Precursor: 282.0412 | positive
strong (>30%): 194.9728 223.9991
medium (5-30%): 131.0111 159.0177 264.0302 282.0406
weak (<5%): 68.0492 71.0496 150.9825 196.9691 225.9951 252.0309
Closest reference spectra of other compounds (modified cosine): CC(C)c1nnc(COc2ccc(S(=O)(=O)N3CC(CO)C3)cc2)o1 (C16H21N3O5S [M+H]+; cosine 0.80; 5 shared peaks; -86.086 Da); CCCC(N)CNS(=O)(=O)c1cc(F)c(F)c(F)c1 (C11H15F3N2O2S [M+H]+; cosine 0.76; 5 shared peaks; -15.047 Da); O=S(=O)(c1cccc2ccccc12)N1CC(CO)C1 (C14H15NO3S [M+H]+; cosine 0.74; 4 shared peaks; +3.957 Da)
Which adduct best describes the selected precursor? [M+H]+
Deduce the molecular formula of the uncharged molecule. C10H10F3NO3S
Please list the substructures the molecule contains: alcohol, sulfonamide, benzene ring, aryl fluoride
Write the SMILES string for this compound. O=S(=O)(c1cc(F)c(F)c(F)c1)N1CC(CO)C1
Compound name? [1-(3,4,5-trifluorobenzenesulfonyl)azetidin-3-yl]methanol
Instrument: Bruker timsTOF Pro 2
Collision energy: 20 eV
Collision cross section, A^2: 151.5
